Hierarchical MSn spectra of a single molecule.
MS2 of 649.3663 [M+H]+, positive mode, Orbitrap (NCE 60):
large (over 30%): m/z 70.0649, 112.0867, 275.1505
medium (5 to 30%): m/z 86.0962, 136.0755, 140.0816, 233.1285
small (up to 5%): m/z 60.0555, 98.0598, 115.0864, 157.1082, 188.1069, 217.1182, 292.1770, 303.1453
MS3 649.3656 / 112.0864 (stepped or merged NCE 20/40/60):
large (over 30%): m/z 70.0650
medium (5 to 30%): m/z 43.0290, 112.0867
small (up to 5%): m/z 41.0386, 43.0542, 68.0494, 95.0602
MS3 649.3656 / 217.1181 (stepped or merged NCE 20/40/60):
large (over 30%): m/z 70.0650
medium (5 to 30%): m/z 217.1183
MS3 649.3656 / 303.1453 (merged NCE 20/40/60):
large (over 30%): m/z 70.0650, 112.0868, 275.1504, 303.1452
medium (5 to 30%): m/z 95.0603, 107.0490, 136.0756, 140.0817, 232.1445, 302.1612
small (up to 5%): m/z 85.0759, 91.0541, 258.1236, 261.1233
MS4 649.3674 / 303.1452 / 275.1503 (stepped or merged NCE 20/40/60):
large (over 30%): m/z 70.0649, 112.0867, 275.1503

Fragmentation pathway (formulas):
C30H49N8O8+, minus C25H39N5O8 gives C5H10N3+
C30H49N8O8+, minus C21H32N6O4 gives C9H17N2O4+
C30H49N8O8+, minus C15H30N4O5 gives C15H19N4O3+, minus CO gives C14H19N4O2+
Question: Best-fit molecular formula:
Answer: C30H48N8O8
Question: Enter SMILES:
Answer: CC(C)CC(NC(=O)C(Cc1ccc(O)cc1)NC(=O)C(N)CCCN=C(N)N)C(=O)N1CCCC1C(=O)NC(C(=O)O)C(C)O
Question: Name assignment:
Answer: proctolin
